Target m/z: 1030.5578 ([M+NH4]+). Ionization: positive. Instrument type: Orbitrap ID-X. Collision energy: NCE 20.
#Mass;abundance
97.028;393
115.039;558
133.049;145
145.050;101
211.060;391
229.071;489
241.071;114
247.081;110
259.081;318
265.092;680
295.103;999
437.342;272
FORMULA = C51H80O20
FRAGMENTS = 295.103 C11H19O9+, 265.092 C10H17O8+, 229.071 C10H13O6+, 115.039 C5H7O3+, 97.028 C5H5O2+
SMILES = C1(O)COC(OC2C(COC3OCC(O)C(OC4OCC(O)C(O)C4O)C3O)OC(OC3CCC4(C)C(CCC5(C)C4CC=C4C6C(C)C(=C)CCC6(C(=O)O)CCC45C)C3(C)C)C(O)C2O)C(O)C1O
